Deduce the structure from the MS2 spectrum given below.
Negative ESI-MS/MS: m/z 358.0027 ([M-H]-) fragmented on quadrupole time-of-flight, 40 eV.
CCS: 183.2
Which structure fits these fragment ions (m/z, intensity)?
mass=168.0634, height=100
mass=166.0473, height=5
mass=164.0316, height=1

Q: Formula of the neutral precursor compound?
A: C14H11F2NO4S2
Q: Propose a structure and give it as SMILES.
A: O=C(O)c1csc(S(=O)(=O)N2CCCc3c(F)cc(F)cc32)c1
Q: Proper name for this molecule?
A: 5-[(5,7-difluoro-1,2,3,4-tetrahydroquinolin-1-yl)sulfonyl]thiophene-3-carboxylic acid
